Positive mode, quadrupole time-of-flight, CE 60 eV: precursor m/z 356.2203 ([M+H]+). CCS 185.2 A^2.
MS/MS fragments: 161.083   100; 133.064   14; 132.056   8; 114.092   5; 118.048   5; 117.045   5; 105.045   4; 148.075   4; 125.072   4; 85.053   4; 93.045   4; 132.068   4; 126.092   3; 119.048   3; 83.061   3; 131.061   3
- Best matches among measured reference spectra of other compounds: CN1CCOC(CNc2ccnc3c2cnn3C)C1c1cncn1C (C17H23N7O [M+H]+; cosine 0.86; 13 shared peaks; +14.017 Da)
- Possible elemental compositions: C18H25N7O (+2.7 ppm), C17H35ClFNOS (+5.2 ppm), C11H30N7O4P (+9.4 ppm); 33 CHNOPSFCl formulas within 10 ppm
- Neutral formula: C18H25N7O
- Write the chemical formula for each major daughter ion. 161.083 C8H9N4+; 148.075 C9H10NO+; 132.056 C7H6N3+; 125.072 C6H9N2O+; 117.045 C7H5N2+; 114.092 C6H12NO+; 105.045 C6H5N2+; 93.045 C5H5N2+
- What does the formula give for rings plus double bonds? 10
- Deduced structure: CCN1CCOC(CNc2ccnc3c2cnn3C)C1c1ccnn1C
